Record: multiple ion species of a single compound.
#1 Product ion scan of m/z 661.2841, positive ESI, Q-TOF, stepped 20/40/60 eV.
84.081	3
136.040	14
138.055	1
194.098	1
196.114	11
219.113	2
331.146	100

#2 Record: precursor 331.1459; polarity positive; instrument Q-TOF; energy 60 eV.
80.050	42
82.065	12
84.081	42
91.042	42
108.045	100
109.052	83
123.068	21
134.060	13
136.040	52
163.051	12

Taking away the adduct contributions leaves 330.1384 from 661.2841 as [2M+H]+; 330.1386 from 331.1459 as [M+H]+.
FORMULA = C18H19FN2O3
FRAGMENTS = from the [M+H]+ precursor, 109.052 C6H7NO+; 108.045 C6H6NO+; 91.042 C6H5N+; 84.081 C5H10N+; 80.050 C5H6N+
SMILES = Cc1cc(=O)[nH]cc1C(=O)N1CCC(Oc2ccccc2F)CC1
NAME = 5-[4-(2-fluorophenoxy)piperidine-1-carbonyl]-4-methyl-1,2-dihydropyridin-2-one
